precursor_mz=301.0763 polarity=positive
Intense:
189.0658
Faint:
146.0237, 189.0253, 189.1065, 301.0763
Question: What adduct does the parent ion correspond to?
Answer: [M+H]+
Question: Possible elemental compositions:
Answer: C12H6F2N8 (+2.2 ppm), C11H10F6N2O (-2.4 ppm), C13H17ClN2O2S (-3.0 ppm), C14H12N4O2S (+3.1 ppm), C13H14ClFN2O3 (+4.4 ppm); 26 CHNOPSFCl formulas within 5 ppm
Question: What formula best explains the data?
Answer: C14H12N4O2S
Question: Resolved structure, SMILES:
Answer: c12ccccc1[nH]c(=O)n(CCSc1ncccn1)c2=O
Question: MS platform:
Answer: Orbitrap ID-X
Question: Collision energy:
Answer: NCE 20
